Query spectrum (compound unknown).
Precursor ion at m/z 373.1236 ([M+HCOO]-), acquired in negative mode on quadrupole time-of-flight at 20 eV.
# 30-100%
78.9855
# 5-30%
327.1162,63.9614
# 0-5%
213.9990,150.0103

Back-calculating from [M+HCOO]-, 373.1236 - 44.9982 yields a neutral mass of 328.1254 Da.
Formula: C15H21FN2O3S, -0.9 ppm, RDBE 6 (one of 61 candidates at 10 ppm).
Fragment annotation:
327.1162 C15H20FN2O3S-, loss of formic acid from the adduct (CH2O2)
78.9855 CH3O2S-, loss of C15H19FN2O3
63.9614 O2S-, loss of C16H22FN2O3
Fragment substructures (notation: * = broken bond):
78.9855 *S(C)(=O)=O
Everything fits CS(=O)(=O)Cc1ccc(NCC(=O)N2CCCCC2)cc1F, a C15H21FN2O3S molecule.
